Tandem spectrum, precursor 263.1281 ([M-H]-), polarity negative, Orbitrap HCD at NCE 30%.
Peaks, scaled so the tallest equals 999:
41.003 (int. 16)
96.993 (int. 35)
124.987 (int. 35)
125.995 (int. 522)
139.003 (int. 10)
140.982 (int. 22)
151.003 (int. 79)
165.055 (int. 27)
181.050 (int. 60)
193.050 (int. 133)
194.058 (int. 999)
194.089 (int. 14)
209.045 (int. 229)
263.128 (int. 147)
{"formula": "C15H20O4", "smiles": "C(CC1(CC=C(C)C)C(=O)C(O)=C(O)C1=O)=C(C)C", "name": "hulupinic acid", "main_genus": "Humulus"}
